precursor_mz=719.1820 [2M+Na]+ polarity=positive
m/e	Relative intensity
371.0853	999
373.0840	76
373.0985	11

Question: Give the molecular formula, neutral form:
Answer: C14H18F2N2O4S
Question: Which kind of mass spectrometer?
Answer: Bruker timsTOF Pro 2
Question: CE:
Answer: 40 eV
Question: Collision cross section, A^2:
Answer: 247.1
